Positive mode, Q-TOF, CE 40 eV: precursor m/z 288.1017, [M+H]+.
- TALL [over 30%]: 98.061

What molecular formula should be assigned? C11H17N3O4S. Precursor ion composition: C11H18N3O4S+. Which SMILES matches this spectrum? CC1OCCN(S(C)(=O)=O)C1c1nc(C2CC2)no1.
